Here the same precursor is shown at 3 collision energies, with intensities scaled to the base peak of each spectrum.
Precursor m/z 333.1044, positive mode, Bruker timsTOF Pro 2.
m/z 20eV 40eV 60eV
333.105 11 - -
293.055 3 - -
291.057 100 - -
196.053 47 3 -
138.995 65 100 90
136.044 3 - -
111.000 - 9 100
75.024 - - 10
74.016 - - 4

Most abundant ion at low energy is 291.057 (C11H16ClN2O3S+); at high energy it is 111.000 (C6H4Cl+).
- What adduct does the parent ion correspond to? [M+H]+
- For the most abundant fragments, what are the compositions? 291.057 C11H16ClN2O3S+; 196.053 C10H11ClNO+; 138.995 C7H4ClO+; 111.000 C6H4Cl+
- What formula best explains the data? C14H21ClN2O3S
- Report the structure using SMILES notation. CC(C)N(CCCNC(=O)c1ccccc1Cl)S(C)(=O)=O
